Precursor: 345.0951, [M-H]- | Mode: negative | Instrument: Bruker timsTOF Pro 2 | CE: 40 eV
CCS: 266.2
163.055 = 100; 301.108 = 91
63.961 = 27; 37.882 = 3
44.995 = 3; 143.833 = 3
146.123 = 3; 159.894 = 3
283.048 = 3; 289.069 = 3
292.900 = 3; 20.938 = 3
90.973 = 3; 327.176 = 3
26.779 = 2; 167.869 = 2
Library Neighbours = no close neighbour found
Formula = C14H22N2O4S2
Fragments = 289.069 C11H17N2O3S2-, 283.048 C13H15O3S2-, 90.973 CHNO2S-, 63.961 O2S-
Rdbe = 5
Smiles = CN1CCN(S(=O)(=O)c2cc(C(=O)O)sc2C(C)(C)C)CC1
